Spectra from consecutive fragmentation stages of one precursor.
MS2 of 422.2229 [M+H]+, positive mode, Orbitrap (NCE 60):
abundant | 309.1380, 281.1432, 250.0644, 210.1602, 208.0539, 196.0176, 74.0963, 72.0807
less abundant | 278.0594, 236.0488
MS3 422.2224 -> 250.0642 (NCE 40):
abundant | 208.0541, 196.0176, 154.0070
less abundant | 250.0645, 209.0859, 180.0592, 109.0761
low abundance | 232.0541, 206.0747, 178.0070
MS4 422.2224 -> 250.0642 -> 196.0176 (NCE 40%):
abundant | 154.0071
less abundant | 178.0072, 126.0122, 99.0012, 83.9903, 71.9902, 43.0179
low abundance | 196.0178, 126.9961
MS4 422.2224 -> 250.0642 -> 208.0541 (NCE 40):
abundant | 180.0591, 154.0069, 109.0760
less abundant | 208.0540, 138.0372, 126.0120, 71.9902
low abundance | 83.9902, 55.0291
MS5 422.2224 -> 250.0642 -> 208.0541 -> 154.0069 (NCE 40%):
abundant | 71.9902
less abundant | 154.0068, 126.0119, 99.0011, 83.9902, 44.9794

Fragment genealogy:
C20H32N5O3S+ -(C9H20N2O)-> C11H12N3O2S+ -(C4H6)-> C7H6N3O2S+
C20H32N5O3S+ -(C9H20N2O)-> C11H12N3O2S+ -(C2H2O)-> C9H10N3OS+ -(C4H6)-> C5H4N3OS+
Question: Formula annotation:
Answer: C20H31N5O3S
Question: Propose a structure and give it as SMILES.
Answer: CCCCNC(=O)C1CCN(c2nc(NC(C)=O)c(C(=O)N3CCCC3)s2)CC1
Question: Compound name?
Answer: N-BUTYL-1-[4-ACETAMIDO-5-(PYRROLIDINE-1-CARBONYL)-1,3-THIAZOL-2-YL]PIPERIDINE-4-CARBOXAMIDE
